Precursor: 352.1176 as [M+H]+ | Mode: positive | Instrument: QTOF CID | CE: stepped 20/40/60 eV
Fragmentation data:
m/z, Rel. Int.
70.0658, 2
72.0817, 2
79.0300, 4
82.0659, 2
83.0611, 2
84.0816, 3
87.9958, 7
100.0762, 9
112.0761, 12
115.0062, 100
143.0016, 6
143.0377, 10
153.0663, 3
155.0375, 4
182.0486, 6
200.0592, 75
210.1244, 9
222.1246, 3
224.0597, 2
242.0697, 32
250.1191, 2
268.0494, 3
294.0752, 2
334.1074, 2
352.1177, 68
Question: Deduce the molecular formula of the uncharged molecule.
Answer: C15H18ClN5O3
Question: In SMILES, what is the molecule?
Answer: CC1CN(C(=O)Cn2cc(Cl)cn2)CC(c2nc(C3CC3)no2)O1
